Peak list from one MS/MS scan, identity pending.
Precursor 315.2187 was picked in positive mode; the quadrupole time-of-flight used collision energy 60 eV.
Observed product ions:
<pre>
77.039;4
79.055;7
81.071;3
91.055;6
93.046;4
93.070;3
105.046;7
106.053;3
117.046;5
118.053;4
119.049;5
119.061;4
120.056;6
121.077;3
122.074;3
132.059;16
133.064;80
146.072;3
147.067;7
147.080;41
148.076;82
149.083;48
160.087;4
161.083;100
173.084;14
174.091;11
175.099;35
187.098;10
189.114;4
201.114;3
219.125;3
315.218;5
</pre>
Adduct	[M+H]+
Formula	C18H26N4O
Smiles	Cn1ncc2c(N3CCCC3C3CCCCC3(C)O)ccnc21
